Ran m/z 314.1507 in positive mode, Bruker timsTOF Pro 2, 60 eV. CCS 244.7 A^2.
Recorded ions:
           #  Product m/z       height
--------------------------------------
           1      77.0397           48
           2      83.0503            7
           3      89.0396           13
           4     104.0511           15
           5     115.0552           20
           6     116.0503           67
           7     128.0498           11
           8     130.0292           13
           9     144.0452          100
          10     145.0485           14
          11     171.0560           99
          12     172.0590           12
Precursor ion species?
[M+H]+
Based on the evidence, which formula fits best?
C17H19N3O3
Top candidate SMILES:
O=C(c1c[nH]nc1-c1ccccc1)N1CCOC2(CCOC2)C1
